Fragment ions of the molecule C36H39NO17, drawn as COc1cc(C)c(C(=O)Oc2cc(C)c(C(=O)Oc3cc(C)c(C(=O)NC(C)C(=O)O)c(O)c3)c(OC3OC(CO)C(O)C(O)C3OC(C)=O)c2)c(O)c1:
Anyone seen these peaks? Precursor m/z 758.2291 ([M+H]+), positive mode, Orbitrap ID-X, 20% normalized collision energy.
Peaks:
(109.0281; 33), (127.0388; 20), (139.0391; 4), (145.0497; 4), (151.0389; 17), (165.0547; 100), (169.0498; 15), (187.0604; 16), (205.0710; 39), (315.0875; 32)
